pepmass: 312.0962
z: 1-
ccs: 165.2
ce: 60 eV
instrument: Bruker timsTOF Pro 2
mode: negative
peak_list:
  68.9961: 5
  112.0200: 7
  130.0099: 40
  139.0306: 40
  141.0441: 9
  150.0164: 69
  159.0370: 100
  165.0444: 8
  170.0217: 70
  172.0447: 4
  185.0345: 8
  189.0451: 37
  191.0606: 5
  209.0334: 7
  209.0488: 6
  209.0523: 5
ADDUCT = [M-H]-
FORMULA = C14H14F3N3O2
RDBE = 8
GROUPS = amide; alcohol; aniline nitrogen; nitrile; benzene ring; piperidine; trifluoromethyl
SMILES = c1cc(C(F)(F)F)c(N2CCCC(O)(C(N)=O)C2)cc1C#N
